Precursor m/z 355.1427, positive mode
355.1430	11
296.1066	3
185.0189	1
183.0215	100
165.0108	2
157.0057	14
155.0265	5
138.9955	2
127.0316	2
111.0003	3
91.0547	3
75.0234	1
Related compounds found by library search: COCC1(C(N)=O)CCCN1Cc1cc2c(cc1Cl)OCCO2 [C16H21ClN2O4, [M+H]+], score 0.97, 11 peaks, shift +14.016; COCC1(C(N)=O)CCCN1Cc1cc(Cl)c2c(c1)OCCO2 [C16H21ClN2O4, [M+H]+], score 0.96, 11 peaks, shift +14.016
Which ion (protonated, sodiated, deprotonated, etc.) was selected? [M+H]+
Formula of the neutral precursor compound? C17H23ClN2O4
Annotated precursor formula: C17H24ClN2O4+
What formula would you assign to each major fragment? 183.0215 C9H8ClO2+, 157.0057 C7H6ClO2+, 155.0265 C8H8ClO+, 111.0003 C6H4Cl+, 91.0547 C7H7+
Structure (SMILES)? CNC(=O)C1(COC)CCCN1Cc1cc2c(cc1Cl)OCCO2
Which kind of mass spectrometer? Bruker timsTOF Pro 2
Which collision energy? stepped 20/40/60 eV
CCS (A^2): 181.4
